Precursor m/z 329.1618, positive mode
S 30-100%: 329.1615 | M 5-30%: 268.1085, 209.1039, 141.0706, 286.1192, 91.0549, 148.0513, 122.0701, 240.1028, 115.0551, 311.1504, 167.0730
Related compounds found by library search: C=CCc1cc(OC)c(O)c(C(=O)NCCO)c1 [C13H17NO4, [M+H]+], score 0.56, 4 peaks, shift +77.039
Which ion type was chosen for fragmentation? [M+H]+
If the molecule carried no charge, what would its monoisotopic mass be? 328.1535
Formulas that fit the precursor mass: C10H26ClN6O2P (+0.6 ppm), C10H20N10OS (+0.9 ppm), C17H20N4O3 (+3.0 ppm), C13H25FO8 (+3.6 ppm), C12H20F4N4O2 (+7.0 ppm); 42 CHNOPSFCl formulas within 10 ppm
Formula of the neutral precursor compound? C17H20N4O3
What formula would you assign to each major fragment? 286.1192 C15H16N3O3+; 268.1085 C15H14N3O2+; 209.1039 C9H13N4O2+
Proposed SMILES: O=C(NCCO)c1ccc(N2CCOC(c3ccccc3)C2)nn1
Instrument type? Bruker timsTOF Pro 2
Collision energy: stepped 20/40/60 eV
CCS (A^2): 185.5
